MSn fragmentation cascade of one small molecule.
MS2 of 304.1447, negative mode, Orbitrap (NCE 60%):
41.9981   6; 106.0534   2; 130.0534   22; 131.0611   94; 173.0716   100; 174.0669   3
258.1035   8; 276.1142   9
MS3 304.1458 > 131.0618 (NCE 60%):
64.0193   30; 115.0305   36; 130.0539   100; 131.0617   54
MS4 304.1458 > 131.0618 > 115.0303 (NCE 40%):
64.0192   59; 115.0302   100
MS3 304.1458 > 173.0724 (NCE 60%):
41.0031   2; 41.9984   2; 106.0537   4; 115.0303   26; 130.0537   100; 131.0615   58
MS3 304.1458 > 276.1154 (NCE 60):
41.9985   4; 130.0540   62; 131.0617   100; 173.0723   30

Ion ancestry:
C19H18N3O- -(C11H11NO)-> C8H7N2- -(CH4)-> C7H3N2-
C19H18N3O- -(C2H4)-> C17H14N3O-
{"adduct": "[M-H]-", "formula": "C19H19N3O", "smiles": "Cc1nc2c(C(=O)NC3(c4ccccc4)CCC3)cccc2[nH]1", "name": "2-methyl-N-(1-phenylcyclobutyl)-1H-1,3-benzodiazole-4-carboxamide"}
